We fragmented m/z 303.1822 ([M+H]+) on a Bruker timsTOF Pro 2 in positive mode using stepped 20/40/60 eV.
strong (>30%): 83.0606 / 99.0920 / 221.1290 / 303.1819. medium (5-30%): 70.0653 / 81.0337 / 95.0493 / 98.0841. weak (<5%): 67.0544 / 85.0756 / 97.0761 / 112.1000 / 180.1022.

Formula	C16H22N4O2
Groups	amide; tertiary amine; piperazine; furan; imidazole
Smiles	CN1CCN(C(=O)CCc2ccoc2)CC1c1nccn1C
